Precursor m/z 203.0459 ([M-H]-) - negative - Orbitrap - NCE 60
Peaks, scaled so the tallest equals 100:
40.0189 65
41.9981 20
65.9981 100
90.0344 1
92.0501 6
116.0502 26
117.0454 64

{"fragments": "65.9981 C3NO-; 41.9981 CNO-", "formula": "C10H8N2O3", "groups": "carboxylic acid, benzene ring, pyrazole", "name": "5-oxo-1-phenyl-2,5-dihydro-1H-pyrazole-3-carboxylic acid", "smiles": "c1(C(=O)O)cc(=O)n(-c2ccccc2)[nH]1"}
